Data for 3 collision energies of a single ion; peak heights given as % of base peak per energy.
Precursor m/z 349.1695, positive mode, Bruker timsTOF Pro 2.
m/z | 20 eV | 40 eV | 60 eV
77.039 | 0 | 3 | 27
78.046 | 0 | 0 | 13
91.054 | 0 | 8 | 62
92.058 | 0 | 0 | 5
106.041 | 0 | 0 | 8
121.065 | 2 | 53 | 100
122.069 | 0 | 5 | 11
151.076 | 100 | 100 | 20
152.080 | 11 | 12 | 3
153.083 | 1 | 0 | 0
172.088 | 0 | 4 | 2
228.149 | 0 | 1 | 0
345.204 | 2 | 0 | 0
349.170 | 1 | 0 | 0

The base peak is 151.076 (C9H11O2+) when the collision energy is low and 121.065 (C8H9O+) when it is high.
Adduct: [M+H]+
Formula: C17H24N4O2S
Smiles: COc1ccc(CN2CCCN(c3nc(C)ns3)CC2)c(OC)c1
